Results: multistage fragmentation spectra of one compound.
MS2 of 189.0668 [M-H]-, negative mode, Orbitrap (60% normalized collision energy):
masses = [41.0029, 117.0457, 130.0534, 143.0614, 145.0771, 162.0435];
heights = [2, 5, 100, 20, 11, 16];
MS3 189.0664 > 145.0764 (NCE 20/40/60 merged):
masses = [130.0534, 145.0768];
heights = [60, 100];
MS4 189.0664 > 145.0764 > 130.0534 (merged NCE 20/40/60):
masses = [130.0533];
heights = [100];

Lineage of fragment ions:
C10H9N2O2- -(CO2)-> C9H9N2- -(CH3)-> C8H6N2-
Formula	C10H10N2O2
Smiles	O=C(O)CCc1nc2ccccc2[nH]1
Name	Procodazole
